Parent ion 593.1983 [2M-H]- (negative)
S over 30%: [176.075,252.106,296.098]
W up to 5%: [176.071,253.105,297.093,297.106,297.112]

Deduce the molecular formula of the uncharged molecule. C14H19NO4S. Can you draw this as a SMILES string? S(=O)(=O)(c1cccc(C(=O)O)c1)N1CC(C)CC(C)C1. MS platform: Bruker timsTOF Pro 2. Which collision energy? 40 eV. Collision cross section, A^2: 232.4.
